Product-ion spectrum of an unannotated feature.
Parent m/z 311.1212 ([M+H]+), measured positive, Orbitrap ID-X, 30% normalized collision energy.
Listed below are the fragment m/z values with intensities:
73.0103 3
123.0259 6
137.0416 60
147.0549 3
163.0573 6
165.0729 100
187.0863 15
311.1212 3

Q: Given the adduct [M+H]+, what is the neutral mass? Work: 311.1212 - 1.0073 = 310.1139 Da.
Neutral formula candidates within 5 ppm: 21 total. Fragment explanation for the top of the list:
C18H18N2OS -0.2 ppm, 100%
C8H16F2N8OS +1.1 ppm, 99%
C15H19FN2O2S -3.9 ppm, 100%
Rather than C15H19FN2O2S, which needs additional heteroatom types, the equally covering C18H18N2OS is selected (-0.2 ppm, RDBE 11).
Explaining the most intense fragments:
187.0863 C11H11N2O+, loss of C7H8S
165.0729 C10H13S+, loss of C8H6N2O
163.0573 C10H11S+, loss of C8H8N2O
137.0416 C8H9S+, loss of C10H10N2O
123.0259 C7H7S+, loss of C11H12N2O
73.0103 C3H5S+, loss of C15H14N2O
Note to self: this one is c1(C)ccc(SCCCn2cnc3ccccc3c2=O)cc1, C18H18N2OS.
